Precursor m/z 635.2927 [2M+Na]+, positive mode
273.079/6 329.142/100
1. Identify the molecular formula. C15H22N4OS
2. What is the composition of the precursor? C30H44N8NaO2S2+
3. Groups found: amide; pyrazole; thiazole
4. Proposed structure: Cc1csc(CNC(=O)c2c(C)nn(C(C)(C)C)c2C)n1
5. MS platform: Bruker timsTOF Pro 2
6. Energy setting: 40 eV
7. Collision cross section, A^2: 250.3
